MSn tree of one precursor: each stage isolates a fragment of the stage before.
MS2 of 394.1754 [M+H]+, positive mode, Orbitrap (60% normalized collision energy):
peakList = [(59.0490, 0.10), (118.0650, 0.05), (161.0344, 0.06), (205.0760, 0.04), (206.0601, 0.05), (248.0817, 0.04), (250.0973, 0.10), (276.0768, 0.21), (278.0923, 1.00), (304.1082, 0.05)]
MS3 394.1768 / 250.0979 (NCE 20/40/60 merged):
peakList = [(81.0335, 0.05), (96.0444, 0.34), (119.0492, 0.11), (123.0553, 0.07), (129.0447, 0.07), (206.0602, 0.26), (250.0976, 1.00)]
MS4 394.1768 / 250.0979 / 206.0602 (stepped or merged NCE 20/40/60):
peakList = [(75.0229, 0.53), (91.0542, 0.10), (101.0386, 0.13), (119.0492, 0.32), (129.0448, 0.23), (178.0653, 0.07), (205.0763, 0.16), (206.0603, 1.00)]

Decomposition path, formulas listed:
C22H24N3O4+, minus C7H12O3 gives C15H12N3O+, minus CH4N2 gives C14H8NO+
formula	C22H23N3O4
smiles	C#Cc1cccc(Nc2ncnc3cc(OCCOC)c(OCCOC)cc23)c1
name	Erlotinib
